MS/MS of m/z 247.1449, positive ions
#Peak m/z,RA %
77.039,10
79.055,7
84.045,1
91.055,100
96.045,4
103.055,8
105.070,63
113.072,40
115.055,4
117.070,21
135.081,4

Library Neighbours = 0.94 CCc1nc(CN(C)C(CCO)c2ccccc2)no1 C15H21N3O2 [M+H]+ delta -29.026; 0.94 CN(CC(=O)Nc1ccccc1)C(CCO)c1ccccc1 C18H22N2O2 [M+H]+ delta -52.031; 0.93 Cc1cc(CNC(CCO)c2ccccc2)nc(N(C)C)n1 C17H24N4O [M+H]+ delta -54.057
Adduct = [M+H]+
Candidate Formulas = C7H18N8S (+0.4 ppm), C14H18N2O2 (+3.2 ppm), C13H23ClO2 (-4.2 ppm), C9H19ClN6 (+6.7 ppm), C7H15FN8O (+9.5 ppm); 8 CHNOPSFCl formulas within 10 ppm
Formula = C14H18N2O2
Smiles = c1cccc(C(CCO)NCc2cc(C)on2)c1
Instrument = Bruker timsTOF Pro 2
Collision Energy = 20/40/60 eV combined
Ccs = 158.1
